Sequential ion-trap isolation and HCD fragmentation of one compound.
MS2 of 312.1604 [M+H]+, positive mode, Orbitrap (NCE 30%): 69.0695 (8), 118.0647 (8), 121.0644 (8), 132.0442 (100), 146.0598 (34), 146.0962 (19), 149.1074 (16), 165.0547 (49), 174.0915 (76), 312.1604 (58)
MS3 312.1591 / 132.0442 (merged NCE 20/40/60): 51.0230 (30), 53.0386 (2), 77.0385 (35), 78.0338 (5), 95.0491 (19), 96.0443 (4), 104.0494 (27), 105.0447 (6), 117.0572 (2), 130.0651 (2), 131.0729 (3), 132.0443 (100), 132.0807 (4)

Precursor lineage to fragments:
C19H22NO3+, minus C11H16O2 gives C8H6NO+
Formula: C19H21NO3
Smiles: c1cccc(C(C)NC(=O)CCC(=O)Oc2ccc(C)cc2)c1
